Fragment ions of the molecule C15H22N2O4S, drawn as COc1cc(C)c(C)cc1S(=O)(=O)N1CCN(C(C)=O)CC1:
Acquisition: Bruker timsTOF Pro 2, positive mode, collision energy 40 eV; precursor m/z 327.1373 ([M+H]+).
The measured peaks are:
strong (>30%): 105.0701 [C8H9+]
medium (5-30%): 199.0426 [C9H11O3S+] 151.0759 135.0808 [C9H11O+] 123.0807 [C8H11O+] 120.0570 [C8H8O+] 107.0858 [C8H11+] 103.0542 [C8H7+] 91.0541 [C7H7+] 85.0759 [C4H9N2+] 79.0543 77.0387 [C6H5+]
